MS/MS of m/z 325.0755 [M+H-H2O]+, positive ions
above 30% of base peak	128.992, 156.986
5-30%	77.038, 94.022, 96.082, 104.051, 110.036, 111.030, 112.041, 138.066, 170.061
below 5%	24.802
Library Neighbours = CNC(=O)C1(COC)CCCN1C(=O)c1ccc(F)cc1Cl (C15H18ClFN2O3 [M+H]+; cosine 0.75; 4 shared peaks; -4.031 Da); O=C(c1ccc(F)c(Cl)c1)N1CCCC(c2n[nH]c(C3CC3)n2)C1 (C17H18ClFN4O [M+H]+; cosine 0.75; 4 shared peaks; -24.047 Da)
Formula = C15H16ClFN2O4
Rdbe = 8
Smiles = N1(C(=O)c2cc(Cl)ccc2F)CC(C(=O)NC)CCC1C(=O)O
Instrument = Bruker timsTOF Pro 2
Collision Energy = 60 eV
Ccs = 171.2
